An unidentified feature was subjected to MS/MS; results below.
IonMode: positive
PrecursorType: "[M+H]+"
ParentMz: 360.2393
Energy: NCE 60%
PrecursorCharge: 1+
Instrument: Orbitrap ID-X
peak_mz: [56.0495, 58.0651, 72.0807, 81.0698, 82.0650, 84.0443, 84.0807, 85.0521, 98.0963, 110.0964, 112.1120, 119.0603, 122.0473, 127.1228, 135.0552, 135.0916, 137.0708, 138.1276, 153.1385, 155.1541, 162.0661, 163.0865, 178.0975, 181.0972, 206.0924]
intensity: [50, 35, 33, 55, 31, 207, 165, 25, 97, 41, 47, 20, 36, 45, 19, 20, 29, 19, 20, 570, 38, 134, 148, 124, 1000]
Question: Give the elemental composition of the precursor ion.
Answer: C19H30N5O2+
Question: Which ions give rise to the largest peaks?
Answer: 206.0924 C10H12N3O2+, 178.0975 C9H12N3O+, 163.0865 C9H11N2O+, 155.1541 C9H19N2+, 98.0963 C6H12N+, 84.0807 C5H10N+, 84.0443 C4H6NO+, 81.0698 C6H9+
Question: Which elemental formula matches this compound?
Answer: C19H29N5O2
Question: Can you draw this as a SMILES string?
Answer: CCN1CCC2CCC(C1)N2C(=O)Nc1ccc(N2CCOCC2)cn1
